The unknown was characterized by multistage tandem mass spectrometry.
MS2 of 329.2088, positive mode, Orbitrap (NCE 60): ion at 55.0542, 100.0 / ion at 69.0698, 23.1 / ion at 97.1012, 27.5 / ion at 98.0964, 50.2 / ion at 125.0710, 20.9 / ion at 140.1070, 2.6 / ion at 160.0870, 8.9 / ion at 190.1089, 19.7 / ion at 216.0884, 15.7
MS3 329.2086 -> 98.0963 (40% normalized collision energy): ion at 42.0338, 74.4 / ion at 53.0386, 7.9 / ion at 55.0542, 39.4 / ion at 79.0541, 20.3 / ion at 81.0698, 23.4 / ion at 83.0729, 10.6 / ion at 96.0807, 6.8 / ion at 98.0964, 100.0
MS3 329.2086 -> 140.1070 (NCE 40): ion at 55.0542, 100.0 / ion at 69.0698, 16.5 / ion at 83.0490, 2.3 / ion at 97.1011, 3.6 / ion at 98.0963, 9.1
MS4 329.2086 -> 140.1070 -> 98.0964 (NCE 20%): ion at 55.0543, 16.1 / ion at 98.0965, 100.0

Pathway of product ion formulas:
C17H25N6O+ -(C11H13N5O)-> C6H12N+
C17H25N6O+ -(C9H11N5)-> C8H14NO+ -(C2H2O)-> C6H12N+
1. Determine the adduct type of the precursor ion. [M+H]+
2. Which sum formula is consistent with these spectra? C17H24N6O
3. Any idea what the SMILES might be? Cc1cc(C)nc(-n2nccc2NC(=O)N2CC(C)CC2(C)C)n1
